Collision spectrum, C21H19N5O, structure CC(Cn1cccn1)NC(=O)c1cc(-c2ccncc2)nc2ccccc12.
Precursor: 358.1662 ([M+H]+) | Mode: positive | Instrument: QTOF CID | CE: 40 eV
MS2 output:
+++ (>30%): 205.0771; 233.0723; 290.1299
++ (5-30%): 250.0992; 358.1674
+ (<5%): 109.0770; 232.0876; 262.1349
CCS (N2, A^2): 193.3
